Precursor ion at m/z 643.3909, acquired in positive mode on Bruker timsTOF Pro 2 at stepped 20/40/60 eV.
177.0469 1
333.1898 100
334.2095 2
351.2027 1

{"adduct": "[2M+Na]+", "neutral_mass": "310.2005", "formula": "C15H26N4O3"}
